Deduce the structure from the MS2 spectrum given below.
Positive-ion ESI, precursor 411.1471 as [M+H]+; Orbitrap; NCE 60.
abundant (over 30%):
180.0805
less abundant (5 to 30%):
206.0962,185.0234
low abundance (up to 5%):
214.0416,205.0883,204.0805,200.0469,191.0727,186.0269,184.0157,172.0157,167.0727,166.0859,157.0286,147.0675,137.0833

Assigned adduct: [M+H]+. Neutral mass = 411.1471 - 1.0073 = 410.1398 Da.
For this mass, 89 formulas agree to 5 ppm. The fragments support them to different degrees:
C23H23ClN2O3 +0.3 ppm, 99%
C14H19FN10O2S +0.3 ppm, 100%
C22H23N2O4P +0.7 ppm, 99%
C15H23N8O2PS -1.0 ppm, 100%
Coverage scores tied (C23H23ClN2O3, C14H19FN10O2S); formula set to C23H23ClN2O3 (+0.3 ppm, RDBE 13).
Proposed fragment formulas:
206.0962 C15H12N+, loss of C8H12ClNO3
205.0883 C15H11N+, loss of C8H13ClNO3
204.0805 C15H10N+, loss of C8H14ClNO3
191.0727 C14H9N+, loss of C9H15ClNO3
180.0805 C13H10N+, loss of C10H14ClNO3
172.0157 C7H7ClNO2+, loss of C16H17NO
All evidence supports C23H23ClN2O3 with the connectivity COc1cc(NCC(O)Cn2c3ccccc3c3ccccc32)c(OC)cc1Cl.
